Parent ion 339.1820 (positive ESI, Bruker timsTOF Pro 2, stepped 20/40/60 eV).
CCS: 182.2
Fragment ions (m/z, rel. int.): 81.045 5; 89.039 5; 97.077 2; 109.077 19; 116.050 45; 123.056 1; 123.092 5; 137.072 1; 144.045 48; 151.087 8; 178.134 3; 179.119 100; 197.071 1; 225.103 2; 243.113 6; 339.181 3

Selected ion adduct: [M+H]+. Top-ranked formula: C19H22N4O2. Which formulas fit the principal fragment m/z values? 243.113 C14H15N2O2+; 179.119 C10H15N2O+; 151.087 C8H11N2O+; 144.045 C9H6NO+; 123.092 C7H11N2+; 116.050 C8H6N+; 109.077 C6H9N2+; 81.045 C4H5N2+. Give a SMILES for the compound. CCn1cc(C2OCCCC2NC(=O)c2cccc3cc[nH]c23)cn1.
